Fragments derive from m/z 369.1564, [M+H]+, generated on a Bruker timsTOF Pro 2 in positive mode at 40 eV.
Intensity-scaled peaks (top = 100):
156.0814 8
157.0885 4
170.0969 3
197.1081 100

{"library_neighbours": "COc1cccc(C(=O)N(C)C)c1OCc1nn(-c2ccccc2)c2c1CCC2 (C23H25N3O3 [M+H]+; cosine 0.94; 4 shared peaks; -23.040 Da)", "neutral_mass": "368.1485", "formula": "C19H20N4O4", "fragments": "197.1081 C13H13N2+", "smiles": "O=C1NC(=O)C(CCC(=O)OCc2nn(-c3ccccc3)c3c2CCC3)N1"}
